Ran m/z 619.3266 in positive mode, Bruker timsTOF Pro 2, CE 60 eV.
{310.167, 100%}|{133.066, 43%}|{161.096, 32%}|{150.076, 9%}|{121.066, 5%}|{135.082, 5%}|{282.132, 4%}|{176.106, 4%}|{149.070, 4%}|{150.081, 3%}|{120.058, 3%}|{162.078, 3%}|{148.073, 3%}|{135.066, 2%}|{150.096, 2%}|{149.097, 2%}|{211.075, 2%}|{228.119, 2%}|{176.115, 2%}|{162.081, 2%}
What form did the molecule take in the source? [2M+H]+
Mass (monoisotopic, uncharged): 309.1590
What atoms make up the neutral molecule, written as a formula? C17H19N5O
Q: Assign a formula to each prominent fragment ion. 310.167 C17H20N5O+, 176.106 C11H14NO+, 161.096 C11H13O+, 150.076 C6H8N5+, 135.082 C9H11O+, 133.066 C9H9O+, 121.066 C8H9O+
Which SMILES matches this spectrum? n12nc(NC3CC3c3ccc(OCC)cc3)ccc1nnc2C
